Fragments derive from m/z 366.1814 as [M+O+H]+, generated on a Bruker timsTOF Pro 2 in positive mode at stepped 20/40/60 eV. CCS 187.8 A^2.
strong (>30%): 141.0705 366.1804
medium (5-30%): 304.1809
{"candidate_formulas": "C21H23N3O2 (+0.5 ppm), C13H27N5O4S (+2.4 ppm), C15H28ClN3O4 (+6.8 ppm); 39 CHNOPSFCl formulas within 10 ppm", "formula": "C21H23N3O2", "smiles": "Cc1c(C2CN(Cc3cccc4ccccc34)CC2C(=O)O)cnn1C"}
